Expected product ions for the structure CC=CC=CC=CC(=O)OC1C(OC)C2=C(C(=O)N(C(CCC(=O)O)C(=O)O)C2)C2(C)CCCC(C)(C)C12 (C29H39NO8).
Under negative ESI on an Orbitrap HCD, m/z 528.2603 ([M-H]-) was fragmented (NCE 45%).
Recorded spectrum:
BIG PEAKS: 137.0607 [C8H9O2-],346.2000,119.0502 [C8H7O-],260.1644 [C16H22NO2-],93.0708 [C7H9-],328.1898
MID-SIZE PEAKS: 270.1850,187.1488 [C14H19-]
